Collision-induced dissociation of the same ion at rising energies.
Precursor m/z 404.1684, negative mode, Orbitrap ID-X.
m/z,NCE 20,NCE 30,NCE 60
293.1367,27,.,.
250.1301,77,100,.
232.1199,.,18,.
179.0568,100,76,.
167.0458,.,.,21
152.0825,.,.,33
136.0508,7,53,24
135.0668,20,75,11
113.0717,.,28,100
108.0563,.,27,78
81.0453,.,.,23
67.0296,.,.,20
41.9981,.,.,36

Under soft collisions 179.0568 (C7H7N4O2-) leads; under hard collisions 113.0717 (C5H9N2O-) leads.
Ion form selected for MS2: [M-H]-
Annotated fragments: 293.1367 C12H17N6O3-; 250.1301 C11H16N5O2-; 232.1199 C11H14N5O-; 179.0568 C7H7N4O2-; 167.0458 C7H7N2O3-; 152.0825 C7H10N3O-; 113.0717 C5H9N2O-; 108.0563 C5H6N3-
Chemical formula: C17H23N7O5
Class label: Carboxylic acids and derivatives / Amino acids, peptides, and analogues
Best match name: Taltirelin
Structure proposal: CN1C(=O)CC(C(=O)NC(Cc2cnc[nH]2)C(=O)N2CCCC2C(N)=O)NC1=O
